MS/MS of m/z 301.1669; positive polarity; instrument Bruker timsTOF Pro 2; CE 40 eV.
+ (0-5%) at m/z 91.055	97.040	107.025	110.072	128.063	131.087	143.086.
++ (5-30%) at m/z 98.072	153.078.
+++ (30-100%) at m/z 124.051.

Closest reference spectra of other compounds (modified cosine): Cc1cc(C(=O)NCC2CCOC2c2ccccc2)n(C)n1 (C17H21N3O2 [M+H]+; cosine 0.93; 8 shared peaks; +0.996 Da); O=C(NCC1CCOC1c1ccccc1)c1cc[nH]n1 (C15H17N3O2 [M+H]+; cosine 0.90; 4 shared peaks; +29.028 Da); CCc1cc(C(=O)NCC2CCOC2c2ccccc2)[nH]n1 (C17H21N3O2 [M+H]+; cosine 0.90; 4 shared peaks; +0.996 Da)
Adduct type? [M+H]+
Calculate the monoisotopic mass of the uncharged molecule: 300.1586
Possible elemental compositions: C16H20N4O2 (+3.3 ppm), C12H25FO7 (+4.0 ppm), C13H24N4O2S (-7.9 ppm), C13H26F2O3S (+8.5 ppm), C13H21F5N2 (-9.5 ppm); 24 CHNOPSFCl formulas within 10 ppm
Formula: C16H20N4O2
Best-matching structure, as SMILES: Cn1ncc(C(=O)NCC2CCOC2c2ccccc2)c1N
